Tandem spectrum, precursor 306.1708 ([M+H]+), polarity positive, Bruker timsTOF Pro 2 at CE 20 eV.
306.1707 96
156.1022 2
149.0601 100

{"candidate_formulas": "C17H23NO4 (+2.7 ppm), C12H24ClN5O2 (+5.5 ppm), C18H24FNS (+7.1 ppm), C8H22F3N7S (+8.4 ppm); 18 CHNOPSFCl formulas within 10 ppm", "formula": "C17H23NO4", "fragments": "149.0601 C9H9O2+", "groups": "ester, tertiary amine, benzene ring, piperidine", "smiles": "CCOC(=O)C1CCCN(Cc2cccc3c2OCCO3)C1"}
